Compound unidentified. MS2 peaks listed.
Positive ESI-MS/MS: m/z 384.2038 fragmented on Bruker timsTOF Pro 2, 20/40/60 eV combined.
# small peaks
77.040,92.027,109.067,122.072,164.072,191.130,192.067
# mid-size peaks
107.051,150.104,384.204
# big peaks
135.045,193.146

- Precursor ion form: [M+H]+
- Neutral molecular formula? C20H25N5O3
- What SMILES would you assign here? COc1cccc(C(=O)NCC(=O)N2CCN(c3cc(C4CC4)n[nH]3)CC2)c1
- Name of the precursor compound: N-{2-[4-(3-cyclopropyl-1H-pyrazol-5-yl)piperazin-1-yl]-2-oxoethyl}-3-methoxybenzamide
